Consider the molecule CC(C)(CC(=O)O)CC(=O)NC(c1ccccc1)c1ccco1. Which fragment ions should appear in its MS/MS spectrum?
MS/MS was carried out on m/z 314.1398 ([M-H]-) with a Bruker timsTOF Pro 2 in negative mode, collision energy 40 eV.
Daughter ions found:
m/z	77.040	94.030	97.067	114.093	127.056	140.071	154.066	156.057	157.054	170.061	172.077	270.150
rel. int.	42	80	312	452	68	49	616	161	283	399	999	107
annotation	C6H5-	C5H4NO-	C6H9O-	C6H12NO-	C10H7-	C7H10NO2-	C11H8N-	C11H8O-	-	C11H8NO-	C11H10NO-	C17H20NO2-
CCS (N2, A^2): 178.1
